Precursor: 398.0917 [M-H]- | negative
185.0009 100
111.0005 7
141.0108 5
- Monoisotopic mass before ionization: 399.0986
- Which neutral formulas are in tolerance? C20H18ClN3O4 (+1.0 ppm), C10H18F5N5O4S (-2.5 ppm), C15H21Cl2F6N (+8.6 ppm), C24H18NO3P (-8.7 ppm); 179 CHNOPSFCl formulas within 10 ppm
- From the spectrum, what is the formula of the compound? C20H18ClN3O4
- Give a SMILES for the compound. COc1ccc(C(=O)N2CCOCC2c2nc(-c3ccccc3)no2)cc1Cl
- Which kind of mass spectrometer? Bruker timsTOF Pro 2
- Collision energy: 20 eV
- CCS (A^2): 193.5
